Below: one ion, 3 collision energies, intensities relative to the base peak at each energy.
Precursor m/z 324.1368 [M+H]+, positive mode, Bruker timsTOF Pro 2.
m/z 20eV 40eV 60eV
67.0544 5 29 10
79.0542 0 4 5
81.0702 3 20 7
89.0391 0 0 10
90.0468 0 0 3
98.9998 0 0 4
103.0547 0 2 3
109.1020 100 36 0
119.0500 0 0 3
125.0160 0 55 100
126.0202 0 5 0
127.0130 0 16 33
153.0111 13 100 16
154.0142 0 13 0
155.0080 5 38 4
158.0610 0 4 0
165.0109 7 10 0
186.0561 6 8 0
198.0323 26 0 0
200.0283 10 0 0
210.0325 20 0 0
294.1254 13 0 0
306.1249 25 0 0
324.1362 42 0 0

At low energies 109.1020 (C8H13+) dominates the spectrum; 125.0160 (C7H6Cl+) does so at high energies.
- What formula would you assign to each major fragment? 306.1249 C17H21ClNO2+; 294.1254 C16H21ClNO2+; 210.0325 C10H9ClNO2+; 198.0323 C9H9ClNO2+; 153.0111 C8H6ClO+; 125.0160 C7H6Cl+; 109.1020 C8H13+; 81.0702 C6H9+
- Best-fit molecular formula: C17H22ClNO3
- What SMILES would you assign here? CC1CC(CCNC(=O)C2COc3ccc(Cl)cc32)CCO1
